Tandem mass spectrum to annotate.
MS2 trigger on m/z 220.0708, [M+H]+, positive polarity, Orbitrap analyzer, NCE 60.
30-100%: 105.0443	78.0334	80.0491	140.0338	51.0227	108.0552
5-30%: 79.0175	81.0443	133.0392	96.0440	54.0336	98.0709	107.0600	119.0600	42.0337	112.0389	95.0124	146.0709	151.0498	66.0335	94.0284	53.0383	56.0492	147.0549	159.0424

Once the [M+H]+ adduct is accounted for, M = 220.0708 - 1.0073 = 219.0635 Da.
5 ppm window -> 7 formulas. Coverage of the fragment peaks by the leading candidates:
C5H10ClN7O -0.1 ppm, 58%
C8H11F2N3S -3.0 ppm, 76%
C10H9N3O3 -4.0 ppm, 100%
The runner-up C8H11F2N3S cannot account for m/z 79.0175, which C10H9N3O3 explains as C5H3O+.
Fragment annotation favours C10H9N3O3, with a -4.0 ppm error and RDBE of 8.
The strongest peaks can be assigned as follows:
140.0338 C6H6NO3+, loss of C4H4N2
112.0389 C5H6NO2+, loss of C5H4N2O
96.0440 C5H6NO+, loss of C5H4N2O2
81.0443 C4H5N2+, loss of C6H5NO3
80.0491 C5H6N+, loss of C5H4N2O3
79.0175 C5H3O+, loss of C5H7N3O2
78.0334 C5H4N+, loss of C5H6N2O3
Annotated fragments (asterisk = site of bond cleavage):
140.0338 *n1cc(C(=O)O)ccc1=O
96.0440 *c1ccc(=O)n(*)c1
81.0443 *c1cnn(C)c1
Output: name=1-(1-methyl-1H-pyrazol-4-yl)-6-oxo-1,6-dihydropyridine-3-carboxylic acid; formula=C10H9N3O3; smiles=Cn1cc(-n2cc(C(=O)O)ccc2=O)cn1
